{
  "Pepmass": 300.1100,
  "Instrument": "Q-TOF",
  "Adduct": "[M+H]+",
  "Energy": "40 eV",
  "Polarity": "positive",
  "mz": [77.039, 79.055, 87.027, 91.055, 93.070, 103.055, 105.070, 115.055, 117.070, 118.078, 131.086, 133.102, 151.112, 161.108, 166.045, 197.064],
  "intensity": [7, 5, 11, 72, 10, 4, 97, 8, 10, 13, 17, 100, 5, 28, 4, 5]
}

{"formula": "C14H21NO2S2", "groups": "sulfonamide; thioether; benzene ring", "smiles": "CC(C)(C)c1ccc(S(=O)(=O)NCC2CSC2)cc1", "name": "4-tert-butyl-N-[(thietan-3-yl)methyl]benzene-1-sulfonamide"}
